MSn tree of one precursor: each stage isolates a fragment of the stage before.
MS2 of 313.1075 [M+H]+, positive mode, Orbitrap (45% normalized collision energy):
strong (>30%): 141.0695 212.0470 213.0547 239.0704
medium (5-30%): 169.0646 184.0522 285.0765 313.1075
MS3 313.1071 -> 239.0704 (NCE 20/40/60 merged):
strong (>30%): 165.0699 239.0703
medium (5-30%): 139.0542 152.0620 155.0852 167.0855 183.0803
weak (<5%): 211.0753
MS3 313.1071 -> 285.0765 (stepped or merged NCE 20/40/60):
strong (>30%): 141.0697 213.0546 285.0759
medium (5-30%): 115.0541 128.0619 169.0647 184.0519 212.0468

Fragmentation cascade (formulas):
C18H17O5+ -(C3H6O2)-> C15H11O3+
C18H17O5+ -(C2H4)-> C16H13O5+
Q: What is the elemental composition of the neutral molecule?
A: C18H16O5
Q: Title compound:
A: ethyl 2-(6-oxobenzo[c]chromen-3-yl)oxypropanoate
Q: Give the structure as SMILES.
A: CCOC(=O)C(C)Oc1ccc2c(c1)oc(=O)c1ccccc12
